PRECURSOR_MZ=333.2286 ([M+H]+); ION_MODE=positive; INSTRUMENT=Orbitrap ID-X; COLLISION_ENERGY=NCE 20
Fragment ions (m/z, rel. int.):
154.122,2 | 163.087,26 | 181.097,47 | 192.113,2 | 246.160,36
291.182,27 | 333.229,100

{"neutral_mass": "332.2212", "precursor_ion": "C18H29N4O2+", "neutral_losses": "C4H9NO (morpholine) to 246.160", "formula": "C18H28N4O2", "rdbe": "7", "smiles": "CC1CN(C(=O)c2nn(C)c3c2CCCC3)CC1N1CCOCC1"}
